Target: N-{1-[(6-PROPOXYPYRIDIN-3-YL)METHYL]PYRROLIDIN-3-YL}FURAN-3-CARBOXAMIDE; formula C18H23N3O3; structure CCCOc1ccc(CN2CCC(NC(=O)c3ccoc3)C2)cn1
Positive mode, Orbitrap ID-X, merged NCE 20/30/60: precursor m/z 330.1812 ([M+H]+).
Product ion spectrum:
strong (>30%): 108.0441 [C6H6NO+] 150.0912 [C9H12NO+]
medium (5-30%): 80.0491 [C5H6N+] 330.1811 [C18H24N3O3+]
weak (<5%): 53.0384 [C4H5+]
